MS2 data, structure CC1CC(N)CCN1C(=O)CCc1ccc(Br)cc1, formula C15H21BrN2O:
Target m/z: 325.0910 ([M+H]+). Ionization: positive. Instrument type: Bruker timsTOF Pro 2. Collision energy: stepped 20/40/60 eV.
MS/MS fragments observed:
>30%: 98.097,325.092. 5-30%: 104.062,115.123,168.965,182.981,308.065. <5%: 90.047.
